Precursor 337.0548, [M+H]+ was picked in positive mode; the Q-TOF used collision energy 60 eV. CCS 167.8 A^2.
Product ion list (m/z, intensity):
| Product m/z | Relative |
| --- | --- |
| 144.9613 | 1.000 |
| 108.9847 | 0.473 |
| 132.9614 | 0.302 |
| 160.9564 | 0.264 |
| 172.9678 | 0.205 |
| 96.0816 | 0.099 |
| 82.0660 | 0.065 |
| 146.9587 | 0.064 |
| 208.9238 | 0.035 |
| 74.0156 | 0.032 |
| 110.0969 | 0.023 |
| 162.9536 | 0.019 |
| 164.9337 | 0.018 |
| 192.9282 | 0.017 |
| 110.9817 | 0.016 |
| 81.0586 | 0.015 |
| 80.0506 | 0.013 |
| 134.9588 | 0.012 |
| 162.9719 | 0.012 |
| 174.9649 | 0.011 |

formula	C13H18Cl2N2O2S
smiles	CC(N)C1CCCN(S(=O)(=O)c2c(Cl)cccc2Cl)C1
